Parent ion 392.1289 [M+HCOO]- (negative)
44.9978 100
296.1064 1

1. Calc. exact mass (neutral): 347.1304
2. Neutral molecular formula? C17H21N3O3S
3. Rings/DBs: 9
4. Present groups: amide; sulfone; benzene ring; pyrazole
5. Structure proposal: CS(=O)(=O)C1CCCN(C(=O)c2cnn(-c3ccccc3)c2)CC1
6. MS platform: Orbitrap ID-X
7. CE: NCE 15/20/60 merged
